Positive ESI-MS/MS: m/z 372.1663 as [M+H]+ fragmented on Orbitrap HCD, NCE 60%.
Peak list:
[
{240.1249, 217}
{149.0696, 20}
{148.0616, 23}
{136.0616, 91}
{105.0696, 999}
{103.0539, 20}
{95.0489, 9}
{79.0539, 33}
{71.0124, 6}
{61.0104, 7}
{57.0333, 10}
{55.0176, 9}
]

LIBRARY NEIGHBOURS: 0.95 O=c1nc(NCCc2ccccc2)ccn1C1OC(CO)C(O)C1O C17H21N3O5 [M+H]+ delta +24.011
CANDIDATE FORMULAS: C18H21N5O4 (-0.9 ppm), C14H25F3N3O3P (+1.2 ppm), C11H23F6N5S (+3.2 ppm), C15H22FN5O5 (-4.0 ppm), C8H22ClF4N9O (+4.9 ppm); 34 CHNOPSFCl formulas within 5 ppm
FORMULA: C18H21N5O4
NEUTRAL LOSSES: C5H8O4 (an anhydropentose) to 240.1249
DIAGNOSTIC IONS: 136.0616 = protonated adenine
SMILES: n1(C2OC(CO)C(O)C2O)cnc2c(NCCc3ccccc3)ncnc21
